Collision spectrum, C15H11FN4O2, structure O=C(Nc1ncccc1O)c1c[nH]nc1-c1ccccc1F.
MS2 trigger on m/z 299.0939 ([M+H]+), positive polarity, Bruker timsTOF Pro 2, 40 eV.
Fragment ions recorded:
(93.0455, 0.048),(94.0292, 0.058) C5H4NO+,(111.0561, 1.000),(133.0457, 0.050),(134.0408, 0.052),(162.0354, 0.160),(189.0465, 0.971) C10H6FN2O+
